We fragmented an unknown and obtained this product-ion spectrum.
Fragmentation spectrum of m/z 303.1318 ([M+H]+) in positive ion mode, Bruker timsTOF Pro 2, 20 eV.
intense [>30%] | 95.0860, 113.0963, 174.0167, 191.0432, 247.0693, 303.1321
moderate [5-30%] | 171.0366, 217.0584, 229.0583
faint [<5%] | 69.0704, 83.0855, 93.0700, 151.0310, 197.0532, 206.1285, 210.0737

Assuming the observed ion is [M+H]+, M is 303.1318 - 1.0073 = 302.1245 Da.
38 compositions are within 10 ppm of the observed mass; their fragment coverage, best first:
C14H17F3N2O2 +1.0 ppm, 100%
C12H14N8O2 +1.8 ppm, 100%
C12H22N4OS2 +3.4 ppm, 100%
C10H19N6O3P -3.6 ppm, 100%
Candidates C14H17F3N2O2 and C12H14N8O2 explain the spectrum equally; C14H17F3N2O2 is correct (+1.0 ppm, RDBE 6).
MS2 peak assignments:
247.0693 C10H10F3N2O2+, loss of C4H8
191.0432 C7H6F3N2O+, loss of C7H12O
174.0167 C7H3F3NO+, loss of C7H15NO
113.0963 C7H13O+, loss of C7H5F3N2O
95.0860 C7H11+, loss of C7H7F3N2O2
Give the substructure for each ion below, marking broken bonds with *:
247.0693 *OCCC(*)NC(=O)c1cccnc1C(F)(F)F
191.0432 *NC(=O)c1cccnc1C(F)(F)F
174.0167 *C(=O)c1cccnc1C(F)(F)F
113.0963 *C1CCOC(C)(C)C1
Answer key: N-(2,2-dimethyloxan-4-yl)-2-(trifluoromethyl)pyridine-3-carboxamide (C14H17F3N2O2); SMILES CC1(C)CC(NC(=O)c2cccnc2C(F)(F)F)CCO1
